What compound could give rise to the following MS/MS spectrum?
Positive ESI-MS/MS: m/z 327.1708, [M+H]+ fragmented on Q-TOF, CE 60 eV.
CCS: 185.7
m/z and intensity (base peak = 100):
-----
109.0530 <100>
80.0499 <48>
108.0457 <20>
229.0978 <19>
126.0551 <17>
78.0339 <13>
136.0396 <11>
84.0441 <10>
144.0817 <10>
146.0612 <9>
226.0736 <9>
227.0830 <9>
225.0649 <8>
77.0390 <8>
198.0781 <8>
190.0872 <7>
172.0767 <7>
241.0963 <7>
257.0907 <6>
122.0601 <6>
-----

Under [M+H]+, neutral M equals 327.1708 - 1.0073 = 326.1635 Da.
Accurate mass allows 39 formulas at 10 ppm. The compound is C19H22N2O3 (+1.5 ppm, 10 rings plus double bonds).
Interpretation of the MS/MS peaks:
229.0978 C13H13N2O2+, loss of C6H10O
109.0530 C6H7NO+, loss of C13H16NO2
108.0457 C6H6NO+, loss of C13H17NO2
80.0499 C5H6N+, loss of C14H17NO3
78.0339 C5H4N+, loss of C14H19NO3
Cleavage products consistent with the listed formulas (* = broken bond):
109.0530 *c1ccn(C)c(=O)c1
108.0457 *c1ccn(C)c(=O)c1
The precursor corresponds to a C19H22N2O3 species with structure Cc1c(NC(=O)c2ccn(C)c(=O)c2)cccc1OC1CCCC1.
